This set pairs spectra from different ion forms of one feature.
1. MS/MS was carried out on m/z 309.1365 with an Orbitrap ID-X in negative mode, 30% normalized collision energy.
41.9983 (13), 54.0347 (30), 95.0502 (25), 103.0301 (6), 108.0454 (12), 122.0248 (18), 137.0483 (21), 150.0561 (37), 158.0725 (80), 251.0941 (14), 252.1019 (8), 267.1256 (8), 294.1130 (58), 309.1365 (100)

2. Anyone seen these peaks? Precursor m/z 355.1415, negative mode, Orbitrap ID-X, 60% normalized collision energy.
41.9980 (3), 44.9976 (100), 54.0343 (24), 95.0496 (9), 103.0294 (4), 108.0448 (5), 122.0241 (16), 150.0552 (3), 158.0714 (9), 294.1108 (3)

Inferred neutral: 310.1438 from 309.1365 as [M-H]-, 310.1433 from 355.1415 as [M+HCOO]-
- Provide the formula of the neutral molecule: C17H18N4O2
- Assign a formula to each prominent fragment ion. from the [M-H]- precursor, 294.1130 C16H14N4O2-; 158.0725 C9H8N3-; 150.0561 C8H8NO2-; 137.0483 C7H7NO2-; 95.0502 C6H7O-
- Propose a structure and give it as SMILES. Cc1cc(C(=O)NCc2cc(-c3ccncc3)nn2C)c(C)o1
